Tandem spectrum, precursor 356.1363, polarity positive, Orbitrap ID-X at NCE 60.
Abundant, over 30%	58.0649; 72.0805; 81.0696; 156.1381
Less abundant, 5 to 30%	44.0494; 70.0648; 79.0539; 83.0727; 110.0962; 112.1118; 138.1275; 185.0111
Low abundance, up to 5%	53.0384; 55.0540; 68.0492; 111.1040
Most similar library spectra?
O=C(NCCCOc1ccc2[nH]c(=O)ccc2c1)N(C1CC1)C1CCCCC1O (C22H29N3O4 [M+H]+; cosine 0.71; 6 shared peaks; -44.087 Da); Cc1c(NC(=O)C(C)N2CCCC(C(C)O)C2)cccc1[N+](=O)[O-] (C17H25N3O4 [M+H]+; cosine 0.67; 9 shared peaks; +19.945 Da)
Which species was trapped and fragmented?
[M+H]+
Candidate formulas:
C17H23ClFN3S (+1.4 ppm), C16H22ClN3O4 (-2.4 ppm), C17H17F4N3O (-4.9 ppm), C13H21F3N3O3P (+5.0 ppm); 34 CHNOPSFCl formulas within 5 ppm
What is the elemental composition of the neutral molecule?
C16H22ClN3O4
Which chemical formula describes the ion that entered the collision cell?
C16H23ClN3O4+
Note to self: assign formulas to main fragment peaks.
185.0111 C7H6ClN2O2+, 156.1381 C9H18NO+, 138.1275 C9H16N+, 81.0696 C6H9+, 79.0539 C6H7+, 72.0805 C4H10N+, 58.0649 C3H8N+, 44.0494 C2H6N+
What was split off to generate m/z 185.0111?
C9H17NO2
Inferred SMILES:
CC(C(=O)Nc1cc([N+](=O)[O-])ccc1Cl)N(C)CC1CCCC1O
